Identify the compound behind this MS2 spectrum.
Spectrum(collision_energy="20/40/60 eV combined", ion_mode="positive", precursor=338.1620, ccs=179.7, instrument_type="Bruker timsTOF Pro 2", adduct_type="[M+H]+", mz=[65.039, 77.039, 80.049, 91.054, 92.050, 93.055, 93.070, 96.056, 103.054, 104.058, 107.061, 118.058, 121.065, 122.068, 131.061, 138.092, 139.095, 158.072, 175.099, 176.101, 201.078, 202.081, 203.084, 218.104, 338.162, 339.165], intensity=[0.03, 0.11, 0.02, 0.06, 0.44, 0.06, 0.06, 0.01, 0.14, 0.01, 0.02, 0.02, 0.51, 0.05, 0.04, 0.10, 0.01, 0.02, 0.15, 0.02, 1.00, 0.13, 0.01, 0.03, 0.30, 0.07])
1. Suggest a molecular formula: C18H19N5O2
2. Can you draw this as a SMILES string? O=C(NCCc1ccccc1O)Nc1ccn(Cc2ccccn2)n1
